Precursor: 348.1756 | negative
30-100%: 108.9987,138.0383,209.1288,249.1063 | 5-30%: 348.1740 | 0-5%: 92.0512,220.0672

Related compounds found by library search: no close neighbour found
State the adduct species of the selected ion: [M-H]-
Which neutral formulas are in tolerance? C18H24F5N (0.0 ppm), C18H27N3O2S (+1.4 ppm), C15H28FN3O3S (-1.9 ppm), C15H29Cl2N5 (+8.2 ppm); 38 CHNOPSFCl formulas within 10 ppm
Which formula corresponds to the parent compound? C18H27N3O2S
Precursor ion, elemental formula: C18H26N3O2S-
Annotate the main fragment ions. 249.1063 C13H17N2OS-; 220.0672 C11H12N2OS-; 209.1288 C11H17N2O2-; 138.0383 C7H8NS-; 108.9987 C5H3NS-
Putative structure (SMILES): CCSc1cc(C(=O)N2CCCCC2C(=O)NC(C)(C)C)ccn1
MS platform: Bruker timsTOF Pro 2
Energy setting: stepped 20/40/60 eV
CCS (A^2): 185.3
